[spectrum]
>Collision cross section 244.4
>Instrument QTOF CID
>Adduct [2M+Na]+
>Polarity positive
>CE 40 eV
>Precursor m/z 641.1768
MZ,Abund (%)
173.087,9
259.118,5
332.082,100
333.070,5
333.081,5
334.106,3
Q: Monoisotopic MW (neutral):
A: 309.0936
Q: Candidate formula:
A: C17H15N3OS
